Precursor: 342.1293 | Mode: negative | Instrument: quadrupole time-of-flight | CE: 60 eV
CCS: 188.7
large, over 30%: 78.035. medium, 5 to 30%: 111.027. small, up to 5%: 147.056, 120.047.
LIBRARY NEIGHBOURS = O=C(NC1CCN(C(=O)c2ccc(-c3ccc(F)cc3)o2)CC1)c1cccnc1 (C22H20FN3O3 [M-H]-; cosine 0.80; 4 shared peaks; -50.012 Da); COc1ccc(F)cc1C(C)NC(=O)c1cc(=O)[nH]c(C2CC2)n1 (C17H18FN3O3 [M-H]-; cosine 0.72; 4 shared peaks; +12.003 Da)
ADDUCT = [M-H]-
FORMULA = C18H21N3O2S
RDBE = 10
NAME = N-[1-(3-ethylthiophene-2-carbonyl)piperidin-4-yl]pyridine-3-carboxamide
SMILES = CCc1ccsc1C(=O)N1CCC(NC(=O)c2cccnc2)CC1
